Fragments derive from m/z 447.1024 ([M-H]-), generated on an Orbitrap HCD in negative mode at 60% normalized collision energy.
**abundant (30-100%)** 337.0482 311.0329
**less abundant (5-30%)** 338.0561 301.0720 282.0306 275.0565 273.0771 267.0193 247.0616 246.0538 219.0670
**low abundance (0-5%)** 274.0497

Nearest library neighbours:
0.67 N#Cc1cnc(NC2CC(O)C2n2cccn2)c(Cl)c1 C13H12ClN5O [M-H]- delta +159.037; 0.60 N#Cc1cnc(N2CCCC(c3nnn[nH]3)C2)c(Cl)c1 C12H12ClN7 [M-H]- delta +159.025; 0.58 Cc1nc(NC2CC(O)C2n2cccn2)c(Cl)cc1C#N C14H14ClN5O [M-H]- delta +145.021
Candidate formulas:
C32H16O3 (-0.6 ppm), C24H18ClFN4O2 (-1.2 ppm), C18H26Cl2N4O3S (-1.3 ppm); 162 CHNOPSFCl formulas within 5 ppm
Write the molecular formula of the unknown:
C24H18ClFN4O2
Main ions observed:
338.0561 C17H11ClN4O2-, 337.0482 C17H10ClN4O2-, 311.0329 C15H8ClN4O2-, 301.0720 C17H9N4O2-, 275.0565 C15H7N4O2-, 274.0497 C15H6N4O2-, 273.0771 C16H9N4O-, 247.0616 C14H7N4O-
Class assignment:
Benzodiazines
Assigned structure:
O=C(C=C)Nc1ccc2ncnc(Nc3ccc(OCc4cccc(F)c4)c(Cl)c3)c2c1
Which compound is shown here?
Allitinib
